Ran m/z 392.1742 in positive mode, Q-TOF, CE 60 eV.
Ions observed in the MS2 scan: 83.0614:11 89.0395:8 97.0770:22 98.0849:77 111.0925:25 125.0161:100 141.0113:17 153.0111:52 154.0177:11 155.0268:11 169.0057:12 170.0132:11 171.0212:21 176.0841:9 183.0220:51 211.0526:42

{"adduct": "[M+H]+", "neutral_mass": "391.1663", "fragments": "211.0526 C11H12ClO2+; 153.0111 C8H6ClO+; 125.0161 C7H6Cl+; 111.0925 C6H11N2+; 98.0849 C5H10N2+", "diagnostic_ions": "125.0161 = chlorobenzyl", "formula": "C20H26ClN3O3", "rdbe": "9", "groups": "tertiary amine; benzene ring; piperazine; aryl chloride", "smiles": "Cc1cc(CN2CCN(CCc3cc(Cl)c4c(c3)OCCCO4)CC2)no1"}
